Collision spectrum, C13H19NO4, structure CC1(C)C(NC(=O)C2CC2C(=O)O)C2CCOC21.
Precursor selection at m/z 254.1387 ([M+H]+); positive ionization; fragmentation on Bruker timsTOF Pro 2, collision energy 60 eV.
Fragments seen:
65.038:9 67.053:13 69.069:22 77.038:61 79.054:17 83.048:14 91.054:100 92.064:8 95.047:12 97.065:8 105.069:23 143.083:10
CCS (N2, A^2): 162.4
